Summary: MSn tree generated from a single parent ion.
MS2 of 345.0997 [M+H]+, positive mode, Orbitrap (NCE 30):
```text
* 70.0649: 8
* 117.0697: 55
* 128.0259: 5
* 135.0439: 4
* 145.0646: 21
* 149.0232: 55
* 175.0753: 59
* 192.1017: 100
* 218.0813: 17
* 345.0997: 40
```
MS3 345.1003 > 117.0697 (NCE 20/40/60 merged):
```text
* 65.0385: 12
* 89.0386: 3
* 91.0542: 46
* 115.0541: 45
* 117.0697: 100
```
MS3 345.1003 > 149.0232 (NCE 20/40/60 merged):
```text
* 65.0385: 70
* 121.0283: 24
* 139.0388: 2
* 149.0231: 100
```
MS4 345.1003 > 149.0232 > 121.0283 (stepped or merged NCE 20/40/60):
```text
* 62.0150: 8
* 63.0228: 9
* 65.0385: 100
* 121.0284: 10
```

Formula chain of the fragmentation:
C18H18ClN2O3+ -(C9H9ClN2O3)-> C9H9+
1. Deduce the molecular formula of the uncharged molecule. C18H17ClN2O3
2. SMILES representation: O=C(Nc1ccccc1Cl)N1CCC(c2ccc3c(c2)OCO3)C1
